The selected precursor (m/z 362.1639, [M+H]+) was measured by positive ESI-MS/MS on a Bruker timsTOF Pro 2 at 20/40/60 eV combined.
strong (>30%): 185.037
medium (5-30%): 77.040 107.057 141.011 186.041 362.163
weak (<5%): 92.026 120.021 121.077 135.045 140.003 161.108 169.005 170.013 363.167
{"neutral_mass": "361.1557", "precursor_ion": "C19H25ClN3O2+", "diagnostic_ions": "77.040 = phenyl", "formula": "C19H24ClN3O2", "rdbe": "9", "smiles": "C1CN(c2ccccn2)CCC1NCc1cc(Cl)c(OC)c(OC)c1", "name": "N-[(3-chloro-4,5-dimethoxyphenyl)methyl]-1-(pyridin-2-yl)piperidin-4-amine"}
